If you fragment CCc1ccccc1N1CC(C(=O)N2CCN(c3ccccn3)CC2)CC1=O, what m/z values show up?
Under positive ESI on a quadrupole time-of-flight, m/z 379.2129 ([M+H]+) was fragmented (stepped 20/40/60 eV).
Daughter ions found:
379.2144 | 999 = C22H27N4O2+; 134.0974 | 698 = C9H12N+; 119.0739 | 433 = C8H9N+; 246.1248 | 432 = C13H16N3O2+; 147.0927 | 260 = C9H11N2+; 118.0661 | 100 = C8H8N+; 121.0769 | 80 = C7H9N2+; 148.0912 | 44; 164.1192 | 37 = C9H14N3+; 218.1294 | 37 = C12H16N3O+; 126.0558 | 31 = C6H8NO2+; 132.0749 | 22; 188.1078 | 21 = C12H14NO+
